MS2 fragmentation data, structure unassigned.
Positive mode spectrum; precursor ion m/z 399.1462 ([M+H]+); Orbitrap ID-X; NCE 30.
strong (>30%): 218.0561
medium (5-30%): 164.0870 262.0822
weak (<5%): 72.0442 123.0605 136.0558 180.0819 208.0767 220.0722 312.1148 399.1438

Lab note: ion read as [M+H]+, so M = 399.1462 - 1.0073 = 398.1389 Da.
A 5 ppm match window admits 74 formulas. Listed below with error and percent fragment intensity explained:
C18H21F3N4OS +0.3 ppm, 100%
C20H19FN4O4 -0.3 ppm, 100%
C11H21F2N8O4P -0.6 ppm, 100%
C16H23F4N2O3P +1.7 ppm, 100%
C15H20ClFN8O2 +1.9 ppm, 100%
Result: C20H19FN4O4 (-0.3 ppm, RDBE 13). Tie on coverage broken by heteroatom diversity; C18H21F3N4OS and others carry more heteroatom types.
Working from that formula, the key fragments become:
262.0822 C12H12N3O4+, loss of C8H8FN
220.0722 C10H10N3O3+, loss of C10H10FNO
218.0561 C10H8N3O3+, loss of C10H12FNO
180.0819 C10H11FNO+, loss of C10H9N3O3
164.0870 C10H11FN+, loss of C10H9N3O4
Possible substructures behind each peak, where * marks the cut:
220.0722 *C(=O)c1cnc2c(c1)c(=O)n(C)c(=O)n2C
218.0561 *C(=O)c1cnc2c(c1)c(=O)n(C)c(=O)n2C
180.0819 *N1CCOC(c2ccccc2F)C1
The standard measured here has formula C20H19FN4O4 and structure Cn1c(=O)c2cc(C(=O)N3CCOC(c4ccccc4F)C3)cnc2n(C)c1=O.
FYI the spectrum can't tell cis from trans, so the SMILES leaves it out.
